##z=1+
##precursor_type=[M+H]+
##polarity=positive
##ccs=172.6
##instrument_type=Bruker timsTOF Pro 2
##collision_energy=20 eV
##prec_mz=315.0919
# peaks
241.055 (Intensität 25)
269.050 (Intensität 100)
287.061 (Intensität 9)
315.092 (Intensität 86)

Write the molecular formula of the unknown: C15H14N4O2S. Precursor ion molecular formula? C15H15N4O2S+. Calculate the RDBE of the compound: 11. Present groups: ester, thioether, benzene ring, pyrazole, pyrimidine. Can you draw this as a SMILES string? CCOC(=O)CSc1ncnc2c1cnn2-c1ccccc1.
